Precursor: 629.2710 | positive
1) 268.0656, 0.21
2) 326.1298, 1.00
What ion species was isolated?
[2M+Na]+
Assigned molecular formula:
C16H21N3OS
Main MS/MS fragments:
326.1298 C16H21N3NaOS+
Which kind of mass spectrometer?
Bruker timsTOF Pro 2
CE:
60 eV
Collision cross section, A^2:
245.8
